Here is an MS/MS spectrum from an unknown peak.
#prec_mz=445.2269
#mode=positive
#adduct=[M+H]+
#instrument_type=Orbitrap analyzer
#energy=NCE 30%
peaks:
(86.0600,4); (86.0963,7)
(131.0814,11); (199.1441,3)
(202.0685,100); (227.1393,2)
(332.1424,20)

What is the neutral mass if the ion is [M+H]+? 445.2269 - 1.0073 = 444.2196 Da.
Tolerance 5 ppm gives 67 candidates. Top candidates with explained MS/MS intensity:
C17H31F3N4O6 +0.1 ppm, 100%
C23H32N4O3S +0.3 ppm, 100%
C15H28N10O6 +0.7 ppm, 100%
C18H33ClN8OS +2.2 ppm, 90%
C17H33N8O2PS +2.6 ppm, 100%
The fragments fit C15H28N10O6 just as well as C23H32N4O3S, but the true formula is C23H32N4O3S (+0.3 ppm, RDBE 10).
Annotated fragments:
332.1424 C17H22N3O2S+, loss of C6H11NO
202.0685 C12H12NS+, loss of C11H21N3O3
131.0814 C5H11N2O2+, loss of C18H22N2OS
86.0963 C5H12N+, loss of C18H21N3O3S
86.0600 C4H8NO+, loss of C19H25N3O2S
The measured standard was E3 ligase Ligand 1A (C23H32N4O3S), SMILES c1(-c2scnc2C)ccc(C(C)NC(=O)C2CC(O)CN2C(=O)C(N)C(C)(C)C)cc1.
